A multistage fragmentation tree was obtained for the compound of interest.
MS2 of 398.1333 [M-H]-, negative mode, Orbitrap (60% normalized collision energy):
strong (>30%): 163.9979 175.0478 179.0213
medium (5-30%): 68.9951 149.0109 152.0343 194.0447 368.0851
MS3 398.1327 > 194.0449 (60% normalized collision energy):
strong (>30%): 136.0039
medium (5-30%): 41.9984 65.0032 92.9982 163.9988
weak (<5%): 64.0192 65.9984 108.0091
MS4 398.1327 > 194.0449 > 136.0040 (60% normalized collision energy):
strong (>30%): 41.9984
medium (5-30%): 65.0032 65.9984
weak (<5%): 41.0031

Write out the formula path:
C18H19F3N3O4- -(C9H11F3N2)-> C9H8NO4- -(C3H6O)-> C6H2NO3-
What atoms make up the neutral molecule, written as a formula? C18H20F3N3O4
Top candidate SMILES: COc1cc(NC(=O)Cn2nc(C(F)(F)F)c3c2CCC3)cc(OC)c1OC
Name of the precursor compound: 2-[3-(trifluoromethyl)-5,6-dihydrocyclopenta[c]pyrazol-1(4H)-yl]-N-(3,4,5-trimethoxyphenyl)acetamide
